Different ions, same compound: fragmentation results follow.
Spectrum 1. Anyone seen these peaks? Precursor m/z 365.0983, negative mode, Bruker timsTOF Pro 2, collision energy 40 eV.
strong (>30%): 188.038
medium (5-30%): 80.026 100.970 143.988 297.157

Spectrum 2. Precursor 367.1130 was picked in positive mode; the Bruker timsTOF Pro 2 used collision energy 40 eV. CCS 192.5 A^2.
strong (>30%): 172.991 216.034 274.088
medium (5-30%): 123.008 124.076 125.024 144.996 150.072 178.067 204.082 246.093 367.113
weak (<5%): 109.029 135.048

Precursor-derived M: 366.1056 from 365.0983 as [M-H]-, 366.1057 from 367.1130 as [M+H]+.
formula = C17H19FN2O4S
fragments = from the [M+H]+ precursor, 216.034 C8H10NO4S+; 204.082 C12H11FNO+; 178.067 C10H9FNO+; 172.991 C6H5O4S+; 150.072 C9H9FN+
smiles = Cc1oc(C(=O)Nc2ccc(C3CC3)c(F)c2)cc1S(=O)(=O)N(C)C
